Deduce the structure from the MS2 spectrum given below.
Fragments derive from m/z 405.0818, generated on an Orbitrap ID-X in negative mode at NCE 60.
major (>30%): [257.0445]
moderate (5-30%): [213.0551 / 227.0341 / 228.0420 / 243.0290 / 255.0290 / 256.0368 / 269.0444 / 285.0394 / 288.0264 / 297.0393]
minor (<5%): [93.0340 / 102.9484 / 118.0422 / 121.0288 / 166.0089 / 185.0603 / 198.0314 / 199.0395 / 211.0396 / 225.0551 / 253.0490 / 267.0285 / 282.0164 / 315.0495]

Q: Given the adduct [M-H]-, what is the neutral mass? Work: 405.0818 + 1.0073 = 406.0891 Da.
Filtering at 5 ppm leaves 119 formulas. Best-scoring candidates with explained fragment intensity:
C18H13F3N4O4 +0.5 ppm, 98%
C12H15FN6O9 +1.5 ppm, 99%
C19H18O10 -2.3 ppm, 97%
Coverage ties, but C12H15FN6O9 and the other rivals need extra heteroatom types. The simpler C19H18O10 is right (-2.3 ppm; RDBE 11).
Proposed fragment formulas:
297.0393 C16H9O6-, loss of C3H8O4
285.0394 C15H9O6-, loss of C4H8O4
269.0444 C15H9O5-, loss of C4H8O5
257.0445 C14H9O5-, loss of C5H8O5
256.0368 C14H8O5-, loss of C5H9O5
255.0290 C14H7O5-, loss of C5H10O5
243.0290 C13H7O5-, loss of an anhydrohexose (C6H10O5)
228.0420 C13H8O4-, loss of C6H9O6
213.0551 C13H9O3-, loss of C6H8O7
Rough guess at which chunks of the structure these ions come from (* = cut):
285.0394 *C(O)C(*)c1c(O)cc(O)c2c(=O)c3cc(O)ccc3oc12
257.0445 *C(*)c1c(O)cc(O)c2c(=O)c3cc(O)ccc3oc12
256.0368 *C(*)c1c(O)cc(O)c2c(=O)c3cc(O)ccc3oc12
255.0290 *C(*)c1c(O)cc(O)c2c(=O)c3cc(O)ccc3oc12
Record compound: Lancerin [C19H18O10] Oc1cc(O)c2c(=O)c3cc(O)ccc3oc2c1C1OC(CO)C(O)C(O)C1O
What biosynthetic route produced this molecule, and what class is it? Shikimates and Phenylpropanoids > Xanthones > Plant xanthones
Reported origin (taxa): Polygala tenuifolia, Polygala caudata, Tripterospermum lanceolatum and others
